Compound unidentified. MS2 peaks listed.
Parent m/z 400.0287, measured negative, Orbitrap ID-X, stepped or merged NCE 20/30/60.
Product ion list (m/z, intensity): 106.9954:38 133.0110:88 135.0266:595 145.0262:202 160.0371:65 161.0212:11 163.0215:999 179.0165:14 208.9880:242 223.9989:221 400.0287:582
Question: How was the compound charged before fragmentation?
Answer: [M-H]-
Question: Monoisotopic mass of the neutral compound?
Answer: 401.0367
Question: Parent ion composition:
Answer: C17H13F3NO3S2-
Question: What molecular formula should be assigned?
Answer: C17H14F3NO3S2
Question: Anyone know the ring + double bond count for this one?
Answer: 10
Question: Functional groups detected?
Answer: sulfonamide, benzene ring, furan, thiophene, trifluoromethyl
Question: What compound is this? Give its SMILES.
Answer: O=S(=O)(NCC(c1ccsc1)c1ccco1)c1cccc(C(F)(F)F)c1
